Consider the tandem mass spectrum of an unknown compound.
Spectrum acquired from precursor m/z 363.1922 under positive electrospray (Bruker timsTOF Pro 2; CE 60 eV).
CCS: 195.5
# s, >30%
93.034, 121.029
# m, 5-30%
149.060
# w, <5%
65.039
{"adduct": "[M+H]+", "formula": "C19H26N2O5", "smiles": "CCOc1ccc(C(=O)N2CCC(NC(=O)C3COCCO3)CC2)cc1", "name": "N-[1-(4-ethoxybenzoyl)piperidin-4-yl]-1,4-dioxane-2-carboxamide"}
